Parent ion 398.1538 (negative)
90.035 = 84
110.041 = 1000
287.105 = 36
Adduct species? [M-H]-
Which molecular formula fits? C22H18FN7
Fragmentation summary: 287.105 C16H11N6-, 110.041 C6H5FN-, 90.035 C6H4N-
Identify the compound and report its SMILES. Cc1cccc(-c2[nH]c(CNc3ccccc3F)nc2-c2ccc3ncnn3c2)n1
Name: vactosertib
Which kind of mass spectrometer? Orbitrap ID-X
CE: NCE 60%
